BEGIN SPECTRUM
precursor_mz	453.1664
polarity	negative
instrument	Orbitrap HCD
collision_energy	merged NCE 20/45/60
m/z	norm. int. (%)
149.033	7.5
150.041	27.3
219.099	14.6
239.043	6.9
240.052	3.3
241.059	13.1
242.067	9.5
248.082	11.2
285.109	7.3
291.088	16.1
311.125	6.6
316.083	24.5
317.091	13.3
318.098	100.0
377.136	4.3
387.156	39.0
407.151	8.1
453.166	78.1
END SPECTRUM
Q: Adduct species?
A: [M-H]-
Q: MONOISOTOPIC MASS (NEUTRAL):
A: 454.1753
Q: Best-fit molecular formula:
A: C25H22N6O3
Q: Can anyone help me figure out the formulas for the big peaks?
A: 387.156 C21H19N6O2-, 318.098 C17H12N5O2-, 316.083 C17H10N5O2-, 219.099 C9H11N6O-, 150.041 C5H4N5O-
Q: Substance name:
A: Tirabrutinib
Q: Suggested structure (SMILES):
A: C1CN(C(=O)C#CC)CC1n1c(=O)n(-c2ccc(Oc3ccccc3)cc2)c2c(N)ncnc21
